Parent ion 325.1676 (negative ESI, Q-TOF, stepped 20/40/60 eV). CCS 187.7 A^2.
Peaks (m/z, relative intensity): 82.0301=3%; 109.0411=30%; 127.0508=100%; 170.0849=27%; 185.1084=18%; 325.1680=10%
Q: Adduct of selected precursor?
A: [M-H]-
Q: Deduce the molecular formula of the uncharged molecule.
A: C18H22N4O2
Q: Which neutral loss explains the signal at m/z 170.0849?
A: C7H11N2O2
Q: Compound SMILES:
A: Cc1cc(C)n(-c2ccc(CCNC(=O)C3CCC(=O)N3)cc2)n1
Q: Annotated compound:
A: N-{2-[4-(3,5-dimethyl-1H-pyrazol-1-yl)phenyl]ethyl}-5-oxopyrrolidine-2-carboxamide
